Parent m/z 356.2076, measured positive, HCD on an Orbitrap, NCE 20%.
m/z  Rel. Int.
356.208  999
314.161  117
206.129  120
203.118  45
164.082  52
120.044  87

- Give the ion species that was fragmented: [M+H]+
- State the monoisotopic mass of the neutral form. 355.2008
- Molecular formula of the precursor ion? C19H26N5O2+
- Top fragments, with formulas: 314.161 C16H20N5O2+, 206.129 C11H16N3O+, 203.118 C12H15N2O+, 164.082 C8H10N3O+, 120.044 C7H6NO+
- Ion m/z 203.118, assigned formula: C12H15N2O+
- Losses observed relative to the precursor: C3H6 (propene) to 314.161
- Deduce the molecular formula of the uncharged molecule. C19H25N5O2
- Double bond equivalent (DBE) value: 10
- Key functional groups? amide; pyridine; pyrrolidine
- Translate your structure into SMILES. CCCOc1nccnc1N1CCC(N(C)C(=O)c2ccc(C)nc2)C1
- Name: N,6-DIMETHYL-N-[1-(3-PROPOXYPYRAZIN-2-YL)PYRROLIDIN-3-YL]PYRIDINE-3-CARBOXAMIDE
